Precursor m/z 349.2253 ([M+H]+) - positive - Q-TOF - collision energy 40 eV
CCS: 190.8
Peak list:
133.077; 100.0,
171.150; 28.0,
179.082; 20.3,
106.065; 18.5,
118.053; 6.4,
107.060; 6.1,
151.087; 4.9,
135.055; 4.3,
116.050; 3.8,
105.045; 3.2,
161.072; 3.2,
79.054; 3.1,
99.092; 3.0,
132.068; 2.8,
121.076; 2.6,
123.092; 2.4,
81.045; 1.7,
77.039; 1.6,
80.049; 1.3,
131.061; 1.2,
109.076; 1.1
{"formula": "C18H28N4O3", "name": "1-[3-(oxan-4-yl)-1H-pyrazole-4-carbonyl]-4-[(oxolan-3-yl)methyl]piperazine", "smiles": "O=C(c1c[nH]nc1C1CCOCC1)N1CCN(CC2CCOC2)CC1"}
